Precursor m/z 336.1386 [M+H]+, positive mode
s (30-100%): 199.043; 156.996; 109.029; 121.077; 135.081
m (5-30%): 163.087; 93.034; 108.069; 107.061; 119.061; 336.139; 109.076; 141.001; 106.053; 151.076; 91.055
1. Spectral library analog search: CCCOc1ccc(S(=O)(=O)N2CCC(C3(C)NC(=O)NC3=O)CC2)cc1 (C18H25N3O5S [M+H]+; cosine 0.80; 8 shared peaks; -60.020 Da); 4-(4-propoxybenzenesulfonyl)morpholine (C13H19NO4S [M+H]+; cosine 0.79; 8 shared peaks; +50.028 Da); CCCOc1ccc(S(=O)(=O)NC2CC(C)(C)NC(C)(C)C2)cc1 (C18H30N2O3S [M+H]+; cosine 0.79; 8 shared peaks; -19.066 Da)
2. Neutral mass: 335.1304
3. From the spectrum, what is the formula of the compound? C16H21N3O3S
4. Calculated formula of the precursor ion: C16H22N3O3S+
5. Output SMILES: CCCOc1ccc(S(=O)(=O)N2CCCC2c2ncc[nH]2)cc1
6. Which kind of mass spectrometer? Bruker timsTOF Pro 2
7. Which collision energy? 40 eV
8. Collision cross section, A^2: 182.7
